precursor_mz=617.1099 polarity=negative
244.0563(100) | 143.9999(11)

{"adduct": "[2M-H]-", "neutral_mass": "309.0595", "formula": "C10H13F2N3O4S", "fragments": "244.0563 C9H11FN3O2S-", "rdbe": "5", "name": "3,3-difluoro-1-[(5-methyl-1H-pyrazol-4-yl)sulfonyl]piperidine-4-carboxylic acid", "smiles": "Cc1[nH]ncc1S(=O)(=O)N1CCC(C(=O)O)C(F)(F)C1", "instrument": "Bruker timsTOF Pro 2", "collision_energy": "60 eV", "ccs": "218.3"}
